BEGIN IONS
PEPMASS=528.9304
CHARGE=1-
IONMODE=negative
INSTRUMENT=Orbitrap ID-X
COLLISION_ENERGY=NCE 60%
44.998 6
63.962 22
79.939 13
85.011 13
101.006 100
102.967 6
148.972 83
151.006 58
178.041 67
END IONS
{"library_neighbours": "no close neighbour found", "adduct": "[M+HCOO]-", "neutral_mass": "483.9318", "formula": "C18H14BrClN2O3S2", "smiles": "O=C(N=C1SC2CS(=O)(=O)CC2N1c1ccc(Cl)cc1)c1ccc(Br)cc1"}
